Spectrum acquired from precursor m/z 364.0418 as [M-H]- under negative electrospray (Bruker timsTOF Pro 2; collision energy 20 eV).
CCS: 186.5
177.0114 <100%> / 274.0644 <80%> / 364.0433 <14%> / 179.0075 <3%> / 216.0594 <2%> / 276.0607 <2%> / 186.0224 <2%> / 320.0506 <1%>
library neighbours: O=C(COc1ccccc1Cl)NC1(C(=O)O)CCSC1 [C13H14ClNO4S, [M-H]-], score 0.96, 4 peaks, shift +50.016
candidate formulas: C17H16ClNO4S (+0.6 ppm), C18H14F3NS2 (-7.9 ppm), C13H12N5O6P (-9.4 ppm); 136 CHNOPSFCl formulas within 10 ppm
formula: C17H16ClNO4S
fragments: 274.0644 C15H13ClNO2-, 177.0114 C10H6ClO-
rdbe: 10
smiles: O=C(COc1ccc(Cl)c2ccccc12)NC1(C(=O)O)CCSC1
